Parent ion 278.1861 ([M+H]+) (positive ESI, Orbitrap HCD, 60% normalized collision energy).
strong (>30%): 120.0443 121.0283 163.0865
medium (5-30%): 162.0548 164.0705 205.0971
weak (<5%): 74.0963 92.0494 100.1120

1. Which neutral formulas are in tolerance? C15H23N3O2 (-0.7 ppm), C8H23N9S (-3.2 ppm), C12H24FN3O3 (-4.9 ppm); 5 CHNOPSFCl formulas within 5 ppm
2. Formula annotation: C15H23N3O2
3. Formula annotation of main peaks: 205.0971 C11H13N2O2+; 164.0705 C9H10NO2+; 163.0865 C9H11N2O+; 162.0548 C9H8NO2+; 120.0443 C7H6NO+
4. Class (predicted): Benzoic acids and derivatives
5. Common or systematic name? N-Acetylprocainamide
6. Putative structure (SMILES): CCN(CC)CCNC(=O)c1ccc(NC(C)=O)cc1
